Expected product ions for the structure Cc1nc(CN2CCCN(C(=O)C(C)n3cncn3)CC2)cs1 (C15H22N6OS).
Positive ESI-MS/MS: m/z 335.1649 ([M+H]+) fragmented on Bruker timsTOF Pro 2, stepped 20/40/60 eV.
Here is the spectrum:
(335.1656 : 100.0)|(266.1337 : 2.6)|(181.0549 : 2.2)|(112.0221 : 60.7)|(99.0929 : 3.8)
(98.0847 : 2.9)|(96.0571 : 2.2)|(70.9958 : 19.3)
CCS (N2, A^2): 172.1
